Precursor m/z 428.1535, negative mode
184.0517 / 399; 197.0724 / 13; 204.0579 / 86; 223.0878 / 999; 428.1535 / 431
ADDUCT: [M-H]-
CANDIDATE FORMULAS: C25H24N3O2P (+0.4 ppm), C23H27NO5S (-0.5 ppm), C24H20FN5O2 (+1.6 ppm), C19H21ClFN9 (+3.6 ppm), C11H22ClF6N9 (+3.9 ppm); 81 CHNOPSFCl formulas within 5 ppm
FORMULA: C24H20FN5O2
FRAGMENTS: 223.0878 C14H11N2O-, 204.0579 C10H7FN3O-, 184.0517 C10H6N3O-
SMILES: CC(NC(=O)c1cn[nH]c1-c1ccccc1F)c1ccc(NC(=O)c2ccncc2)cc1
INSTRUMENT: Orbitrap ID-X
COLLISION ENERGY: NCE 20%
